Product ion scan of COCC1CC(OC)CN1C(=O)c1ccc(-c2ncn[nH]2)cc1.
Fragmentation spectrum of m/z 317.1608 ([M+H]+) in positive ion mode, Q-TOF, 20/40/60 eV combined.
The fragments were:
172.0514, 1.00
144.0560, 0.47
117.0450, 0.20
317.1614, 0.17
285.1352, 0.11
90.0341, 0.10
102.0340, 0.02
